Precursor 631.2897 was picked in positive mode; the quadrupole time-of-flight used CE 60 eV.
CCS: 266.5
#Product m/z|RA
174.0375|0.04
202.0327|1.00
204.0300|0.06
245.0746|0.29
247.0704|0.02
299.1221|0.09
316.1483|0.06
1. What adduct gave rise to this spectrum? [2M+H]+
2. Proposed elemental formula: C17H21N3OS
3. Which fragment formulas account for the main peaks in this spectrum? 316.1483 C17H22N3OS+, 299.1221 C17H19N2OS+, 245.0746 C13H13N2OS+, 202.0327 C11H8NOS+, 174.0375 C10H8NS+
4. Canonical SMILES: Cc1nc(-c2ccc(C(=O)N3CCNC(C)(C)C3)cc2)cs1
